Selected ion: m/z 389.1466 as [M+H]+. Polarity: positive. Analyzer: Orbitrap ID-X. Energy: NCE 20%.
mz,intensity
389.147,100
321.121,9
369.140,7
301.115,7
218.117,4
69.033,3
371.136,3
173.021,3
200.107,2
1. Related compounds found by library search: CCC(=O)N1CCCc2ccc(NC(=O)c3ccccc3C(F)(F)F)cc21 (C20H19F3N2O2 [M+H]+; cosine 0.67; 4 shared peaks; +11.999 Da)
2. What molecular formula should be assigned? C21H19F3N2O2
3. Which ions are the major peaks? 369.140 C21H19F2N2O2+; 321.121 C17H16F3N2O+; 301.115 C17H15F2N2O+; 69.033 C4H5O+
4. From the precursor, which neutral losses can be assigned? FH (hydrogen fluoride) to 369.140
5. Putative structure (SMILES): O=C(Nc1ccc2c(c1)N(C(=O)C1CC1)CCC2)c1ccc(C(F)(F)F)cc1
